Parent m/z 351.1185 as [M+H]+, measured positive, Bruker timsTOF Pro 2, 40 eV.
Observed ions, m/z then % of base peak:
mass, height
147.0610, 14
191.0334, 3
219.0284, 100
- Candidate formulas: C10H19FN8OS2 (+1.4 ppm), C14H18ClF3N4O (-2.6 ppm), C17H19FN2O3S (+3.4 ppm); 102 CHNOPSFCl formulas within 10 ppm
- Give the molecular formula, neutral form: C17H19FN2O3S
- Annotation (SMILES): CCOC(=O)NCCNC(=O)c1cc(C)c(-c2ccc(F)cc2)s1
